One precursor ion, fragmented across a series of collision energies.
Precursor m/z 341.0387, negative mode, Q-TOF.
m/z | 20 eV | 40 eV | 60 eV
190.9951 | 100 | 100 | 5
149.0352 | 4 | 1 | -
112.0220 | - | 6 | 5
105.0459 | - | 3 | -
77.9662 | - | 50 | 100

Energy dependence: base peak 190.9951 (C5H7N2O2S2-) at low CE -> 77.9662 (NO2S-) at high CE.
Adduct	[M-H]-
Fragments	190.9951 C5H7N2O2S2-, 77.9662 NO2S-
Formula	C12H14N4O4S2
Smiles	CCc1ncc(S(=O)(=O)NC(Cc2ncccn2)C(=O)O)s1
